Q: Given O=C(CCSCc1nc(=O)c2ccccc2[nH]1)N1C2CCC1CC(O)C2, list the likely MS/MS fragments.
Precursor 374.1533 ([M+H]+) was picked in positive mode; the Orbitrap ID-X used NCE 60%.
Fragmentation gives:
**large [> 30 %]** 68.0492 [C4H6N+], 93.0696 [C7H9+], 177.0657, 182.1174 [C10H16NO2+], 193.0429 [C9H9N2OS+], 214.0897 [C10H16NO2S+]
**medium [5–30 %]** 55.0176 [C3H3O+], 160.0629 [C9H8N2O+]
